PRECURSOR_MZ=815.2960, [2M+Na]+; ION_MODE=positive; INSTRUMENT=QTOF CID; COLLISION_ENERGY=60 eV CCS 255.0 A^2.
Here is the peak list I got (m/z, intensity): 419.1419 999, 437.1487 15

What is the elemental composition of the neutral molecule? C17H19F3N6O2.
